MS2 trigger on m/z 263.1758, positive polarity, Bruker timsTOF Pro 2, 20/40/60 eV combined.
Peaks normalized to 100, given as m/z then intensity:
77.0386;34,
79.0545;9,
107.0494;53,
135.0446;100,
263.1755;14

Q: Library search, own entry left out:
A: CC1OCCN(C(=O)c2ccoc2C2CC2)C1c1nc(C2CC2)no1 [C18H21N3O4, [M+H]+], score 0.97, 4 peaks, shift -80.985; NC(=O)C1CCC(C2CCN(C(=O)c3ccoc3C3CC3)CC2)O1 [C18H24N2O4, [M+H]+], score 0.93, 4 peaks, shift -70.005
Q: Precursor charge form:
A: [M+H]+
Q: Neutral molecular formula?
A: C15H22N2O2
Q: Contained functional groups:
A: amide; phenol; tertiary amine; benzene ring; piperazine
Q: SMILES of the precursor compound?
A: Cc1ccc(O)cc1C(=O)N1CC(C)N(C)CC1C
